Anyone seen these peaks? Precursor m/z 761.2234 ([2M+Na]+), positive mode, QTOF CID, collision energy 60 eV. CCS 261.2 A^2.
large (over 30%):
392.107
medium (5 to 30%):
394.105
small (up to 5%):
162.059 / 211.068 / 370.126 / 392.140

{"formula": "C18H24ClNO3S", "smiles": "CC(C)(CC(=O)N1CC2CCS(=O)(=O)C2C1)Cc1ccc(Cl)cc1"}
